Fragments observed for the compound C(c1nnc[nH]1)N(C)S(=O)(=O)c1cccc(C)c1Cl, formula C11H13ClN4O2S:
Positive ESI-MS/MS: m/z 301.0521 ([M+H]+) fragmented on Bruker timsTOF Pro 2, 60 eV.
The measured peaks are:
70.041  3.7; 72.984  3.0; 82.041  16.2; 83.048  52.1; 89.039  60.1; 99.000  38.0; 125.016  100.0
